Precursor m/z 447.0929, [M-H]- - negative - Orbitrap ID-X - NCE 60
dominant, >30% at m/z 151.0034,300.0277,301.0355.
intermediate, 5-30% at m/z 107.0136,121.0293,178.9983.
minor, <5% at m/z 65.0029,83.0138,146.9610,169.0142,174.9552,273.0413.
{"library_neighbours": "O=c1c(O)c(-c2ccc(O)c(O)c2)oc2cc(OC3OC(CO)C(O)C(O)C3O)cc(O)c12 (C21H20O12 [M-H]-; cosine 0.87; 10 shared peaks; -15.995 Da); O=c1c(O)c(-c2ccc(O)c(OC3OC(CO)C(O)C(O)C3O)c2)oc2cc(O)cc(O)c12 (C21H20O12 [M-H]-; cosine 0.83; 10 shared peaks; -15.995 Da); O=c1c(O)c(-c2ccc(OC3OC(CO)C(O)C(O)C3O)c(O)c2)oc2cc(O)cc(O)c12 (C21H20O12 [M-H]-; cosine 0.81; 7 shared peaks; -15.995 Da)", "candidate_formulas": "C26H13F5N2 (+0.6 ppm), C21H20O11 (-0.9 ppm), C26H22ClO3P (+1.5 ppm), C17H23Cl2FN6OS (-3.0 ppm), C12H19F3N6O7S (+3.1 ppm); 170 CHNOPSFCl formulas within 5 ppm", "formula": "C21H20O11", "precursor_ion": "C21H19O11-", "fragments": "301.0355 C15H9O7-, 300.0277 C15H8O7-, 273.0413 C14H9O6-, 151.0034 C7H3O4-, 107.0136 C6H3O2-, 83.0138 C4H3O2-, 65.0029 C4HO-", "diagnostic_ions": "151.0034 = flavonoid A-ring RDA ion (1,3A-)", "groups": "phenol; alcohol; glycoside; benzene ring", "smiles": "CC1OC(Oc2cc(O)c3c(=O)c(O)c(-c4ccc(O)c(O)c4)oc3c2)C(O)C(O)C1O", "name": "Vincetoxicoside B", "reported_from": "Hypericum japonicum, Arabidopsis thaliana"}
